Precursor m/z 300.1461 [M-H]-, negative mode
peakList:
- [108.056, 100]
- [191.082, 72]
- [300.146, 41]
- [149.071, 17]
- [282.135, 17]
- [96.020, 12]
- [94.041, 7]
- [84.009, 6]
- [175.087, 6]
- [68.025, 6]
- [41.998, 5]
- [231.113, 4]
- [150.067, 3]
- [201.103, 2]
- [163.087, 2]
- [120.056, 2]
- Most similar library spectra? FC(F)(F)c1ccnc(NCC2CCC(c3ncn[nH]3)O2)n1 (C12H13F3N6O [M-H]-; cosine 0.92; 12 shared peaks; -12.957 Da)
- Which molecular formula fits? C15H19N5O2
- Top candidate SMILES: CCc1cnccc1C(=O)NCC1CCC(c2ncn[nH]2)O1
- MS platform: Orbitrap ID-X
- Which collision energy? NCE 30
